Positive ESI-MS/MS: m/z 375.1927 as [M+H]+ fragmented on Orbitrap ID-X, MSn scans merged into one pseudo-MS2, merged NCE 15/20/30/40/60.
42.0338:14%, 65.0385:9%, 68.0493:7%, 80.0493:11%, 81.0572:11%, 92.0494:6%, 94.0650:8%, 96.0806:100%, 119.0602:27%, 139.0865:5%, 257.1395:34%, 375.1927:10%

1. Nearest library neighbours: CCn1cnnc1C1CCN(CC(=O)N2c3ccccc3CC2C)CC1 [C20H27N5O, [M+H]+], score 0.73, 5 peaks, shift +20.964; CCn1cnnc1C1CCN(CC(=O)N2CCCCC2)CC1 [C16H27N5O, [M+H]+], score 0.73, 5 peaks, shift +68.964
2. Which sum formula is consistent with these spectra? C21H22N6O
3. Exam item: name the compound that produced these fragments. Glasdegib
4. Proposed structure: CN1CCC(NC(=O)Nc2ccc(C#N)cc2)CC1c1nc2ccccc2[nH]1
